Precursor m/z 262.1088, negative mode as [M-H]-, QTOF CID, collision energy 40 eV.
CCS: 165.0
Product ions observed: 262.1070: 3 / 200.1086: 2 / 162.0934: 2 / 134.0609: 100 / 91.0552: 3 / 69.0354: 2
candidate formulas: C14H17NO4 (+1.2 ppm), C9H18ClN5O2 (+4.5 ppm), C12H22FNS2 (-6.4 ppm), C12H14FN5O (-8.2 ppm); 14 CHNOPSFCl formulas within 10 ppm
formula: C14H17NO4
fragments: 134.0609 C8H8NO-; 91.0552 C7H7-
smiles: Cc1ccccc1C(=O)N1CCC(O)(C(=O)O)CC1
